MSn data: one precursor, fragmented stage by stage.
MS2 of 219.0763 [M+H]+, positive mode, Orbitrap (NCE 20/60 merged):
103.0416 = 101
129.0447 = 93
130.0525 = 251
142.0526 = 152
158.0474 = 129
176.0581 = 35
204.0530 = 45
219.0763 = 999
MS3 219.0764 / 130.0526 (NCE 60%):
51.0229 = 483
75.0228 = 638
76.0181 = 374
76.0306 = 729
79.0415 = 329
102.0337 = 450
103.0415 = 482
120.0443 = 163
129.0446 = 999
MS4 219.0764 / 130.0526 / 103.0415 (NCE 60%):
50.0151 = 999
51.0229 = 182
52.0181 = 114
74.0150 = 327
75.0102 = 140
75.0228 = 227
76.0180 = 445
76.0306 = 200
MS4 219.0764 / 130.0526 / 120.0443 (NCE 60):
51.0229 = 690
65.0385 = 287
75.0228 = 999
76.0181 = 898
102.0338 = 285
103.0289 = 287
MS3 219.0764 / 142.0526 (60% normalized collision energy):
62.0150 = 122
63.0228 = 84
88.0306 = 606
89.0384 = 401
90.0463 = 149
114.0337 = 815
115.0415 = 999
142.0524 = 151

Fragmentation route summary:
C11H11N2O3+, minus C3H5O3 gives C8H6N2+, minus CHN gives C7H5N+
C11H11N2O3+, minus C2H5O3 gives C9H6N2+
FORMULA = C11H10N2O3
SMILES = COc1cccc(-n2ccc(C(=O)O)n2)c1
